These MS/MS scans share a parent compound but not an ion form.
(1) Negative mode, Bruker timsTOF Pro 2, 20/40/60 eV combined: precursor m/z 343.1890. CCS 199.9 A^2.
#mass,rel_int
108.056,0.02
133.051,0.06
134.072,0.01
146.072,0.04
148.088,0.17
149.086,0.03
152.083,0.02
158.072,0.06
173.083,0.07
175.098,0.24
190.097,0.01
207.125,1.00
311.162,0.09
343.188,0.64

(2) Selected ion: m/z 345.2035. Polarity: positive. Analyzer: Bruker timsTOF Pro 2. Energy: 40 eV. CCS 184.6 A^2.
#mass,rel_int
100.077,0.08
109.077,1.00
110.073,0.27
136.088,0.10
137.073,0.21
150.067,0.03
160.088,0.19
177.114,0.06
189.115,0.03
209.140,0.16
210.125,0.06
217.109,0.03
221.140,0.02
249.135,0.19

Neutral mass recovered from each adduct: 344.1963 from 343.1890 as [M-H]-, 344.1962 from 345.2035 as [M+H]+.
Question: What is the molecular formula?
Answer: C17H24N6O2
Question: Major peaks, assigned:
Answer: from the [M-H]- precursor, 311.162 C16H19N6O-; 207.125 C10H15N4O-; 175.098 C9H11N4-; 173.083 C9H9N4-; 148.088 C8H10N3-
Question: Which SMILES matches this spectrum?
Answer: COC1CC(c2nc(C3CC3)n[nH]2)N(C(=O)Cn2nc(C)cc2C)C1
